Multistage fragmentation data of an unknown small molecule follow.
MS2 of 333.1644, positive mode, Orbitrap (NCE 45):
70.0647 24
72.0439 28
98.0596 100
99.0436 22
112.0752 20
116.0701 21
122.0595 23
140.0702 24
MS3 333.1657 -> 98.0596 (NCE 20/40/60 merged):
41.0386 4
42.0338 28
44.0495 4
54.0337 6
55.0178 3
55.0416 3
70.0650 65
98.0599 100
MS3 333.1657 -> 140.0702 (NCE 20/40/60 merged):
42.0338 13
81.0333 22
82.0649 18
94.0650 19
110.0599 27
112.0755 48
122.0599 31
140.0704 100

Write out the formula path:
C14H25N2O7+ -(C9H17NO6)-> C5H8NO+
C14H25N2O7+ -(C7H15NO5)-> C7H10NO2+
Give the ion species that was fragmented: [M+H]+. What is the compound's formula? C14H24N2O7. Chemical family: 1,4-dioxanes. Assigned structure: CNC1C(O)C(NC)C2OC3(O)C(=O)CC(C)OC3OC2C1O. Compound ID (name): Spectinomycin. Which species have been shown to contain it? Streptomyces spectabilis, Streptomyces netropsis and others.
